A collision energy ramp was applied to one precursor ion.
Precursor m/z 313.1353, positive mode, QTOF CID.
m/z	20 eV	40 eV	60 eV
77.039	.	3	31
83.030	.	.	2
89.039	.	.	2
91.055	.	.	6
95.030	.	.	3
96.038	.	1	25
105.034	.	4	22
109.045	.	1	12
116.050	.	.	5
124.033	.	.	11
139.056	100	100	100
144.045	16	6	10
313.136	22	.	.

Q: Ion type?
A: [M+H]+
Q: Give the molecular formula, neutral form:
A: C18H17FN2O2
Q: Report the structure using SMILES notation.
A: c1(CN(C)C(=O)c2c[nH]c3ccccc23)ccc(OC)c(F)c1
